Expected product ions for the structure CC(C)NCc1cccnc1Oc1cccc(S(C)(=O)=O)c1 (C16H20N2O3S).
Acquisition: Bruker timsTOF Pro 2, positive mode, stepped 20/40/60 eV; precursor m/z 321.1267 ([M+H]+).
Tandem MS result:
Intense (> 30 %) | 182.0614
Moderate (5–30 %) | 321.1279	184.0757	262.0544
Faint (≤ 5 %) | 154.0660
